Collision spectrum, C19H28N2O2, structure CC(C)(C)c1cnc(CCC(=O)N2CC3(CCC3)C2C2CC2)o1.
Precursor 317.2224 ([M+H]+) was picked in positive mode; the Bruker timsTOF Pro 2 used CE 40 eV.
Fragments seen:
big peaks: m/z 77.0399 [C6H5+]; 79.0556 [C6H7+]; 81.0711 [C6H9+]; 93.0709 [C7H9+]; 98.0975 [C6H12N+]; 100.0402; 134.0975 [C9H12N+]; 162.0920 [C10H12NO+]; 180.1028 [C10H14NO2+]
mid-size peaks: m/z 91.0554 [C7H7+]; 96.0818 [C6H10N+]; 105.0711 [C8H9+]; 121.1020 [C9H13+]; 135.0812 [C9H11O+]; 138.0921 [C8H12NO+]; 152.1082 [C9H14NO+]
